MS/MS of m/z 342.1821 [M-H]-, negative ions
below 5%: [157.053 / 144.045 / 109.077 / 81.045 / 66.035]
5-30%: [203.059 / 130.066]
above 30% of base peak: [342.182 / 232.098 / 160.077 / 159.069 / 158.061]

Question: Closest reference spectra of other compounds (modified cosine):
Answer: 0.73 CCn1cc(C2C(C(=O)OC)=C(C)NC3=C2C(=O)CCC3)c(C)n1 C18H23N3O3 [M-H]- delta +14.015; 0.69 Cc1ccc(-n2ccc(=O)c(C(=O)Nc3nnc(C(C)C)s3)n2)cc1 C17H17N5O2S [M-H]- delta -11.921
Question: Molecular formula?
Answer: C19H25N3O3
Question: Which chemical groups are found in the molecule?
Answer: ester, ketone, pyrazole
Question: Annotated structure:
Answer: C1(C(=O)OCC)=C(C)NC2=C(C(=O)CCC2)C1c1cnn(CC)c1C
Question: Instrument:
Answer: Orbitrap ID-X, MSn scans merged into one pseudo-MS2
Question: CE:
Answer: stepped or merged NCE 20/40/45/60
